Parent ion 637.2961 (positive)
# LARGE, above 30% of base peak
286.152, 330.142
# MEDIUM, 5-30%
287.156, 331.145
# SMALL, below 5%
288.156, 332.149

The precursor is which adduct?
[2M+Na]+
Molecular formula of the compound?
C15H21N3O4
Label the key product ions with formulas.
330.142 C15H21N3NaO4+, 286.152 C14H21N3NaO2+
Ring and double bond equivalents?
7
Please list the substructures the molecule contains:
amide, piperidine
Enter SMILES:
O=C(C1OCC2CCCC21)N1CCC(c2n[nH]c(=O)o2)CC1
MS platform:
Bruker timsTOF Pro 2
Which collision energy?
60 eV
CCS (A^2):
238.5
